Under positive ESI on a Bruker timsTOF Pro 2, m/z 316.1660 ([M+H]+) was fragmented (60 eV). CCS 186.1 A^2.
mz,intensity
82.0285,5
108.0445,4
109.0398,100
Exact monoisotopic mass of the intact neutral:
315.1583
What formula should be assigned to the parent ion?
C17H22N3O3+
Major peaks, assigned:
109.0398 C5H5N2O+, 108.0445 C6H6NO+
Peak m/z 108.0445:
C6H6NO+
Lost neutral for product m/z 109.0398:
C12H17NO2
Formula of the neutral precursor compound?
C17H21N3O3
Index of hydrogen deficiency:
9
What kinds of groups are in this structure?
ester; amide; benzene ring; pyrazole
Elucidated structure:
CCC(CC)C(=O)Oc1ccc(NC(=O)c2cnn(C)c2)cc1
